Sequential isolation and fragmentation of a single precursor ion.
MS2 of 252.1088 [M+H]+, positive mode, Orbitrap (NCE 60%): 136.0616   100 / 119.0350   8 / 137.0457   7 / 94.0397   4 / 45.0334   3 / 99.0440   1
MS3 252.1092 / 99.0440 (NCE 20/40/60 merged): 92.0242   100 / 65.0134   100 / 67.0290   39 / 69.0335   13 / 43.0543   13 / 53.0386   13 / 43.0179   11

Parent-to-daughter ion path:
C10H14N5O3+, minus C5H7N5O gives C5H7O2+
1. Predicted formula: C10H13N5O3
2. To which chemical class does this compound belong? Nucleosides, nucleotides, and analogues > Purine nucleosides > Purine 2-deoxyribonucleosides
3. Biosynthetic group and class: Carbohydrates > Nucleosides > Purine nucleos(t)ides
4. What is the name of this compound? 2'-deoxyadenosine
5. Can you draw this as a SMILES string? n1(C2CC(O)C(CO)O2)cnc2c(N)ncnc21
